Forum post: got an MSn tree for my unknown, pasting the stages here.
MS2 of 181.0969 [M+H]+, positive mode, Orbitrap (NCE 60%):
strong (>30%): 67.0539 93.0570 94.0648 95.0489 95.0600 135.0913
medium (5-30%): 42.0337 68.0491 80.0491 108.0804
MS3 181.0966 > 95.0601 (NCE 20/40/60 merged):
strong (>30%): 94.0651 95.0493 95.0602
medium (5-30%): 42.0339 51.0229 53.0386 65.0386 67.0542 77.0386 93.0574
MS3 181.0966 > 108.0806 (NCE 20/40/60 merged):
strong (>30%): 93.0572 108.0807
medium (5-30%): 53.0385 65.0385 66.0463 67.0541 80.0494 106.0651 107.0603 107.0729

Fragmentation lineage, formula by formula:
C9H13N2O2+ -(C4H6O2)-> C5H7N2+
C9H13N2O2+ -(C2H3NO2)-> C7H10N+
{"formula": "C9H12N2O2", "smiles": "Cn1ncc2c1CC(C(=O)O)CC2"}
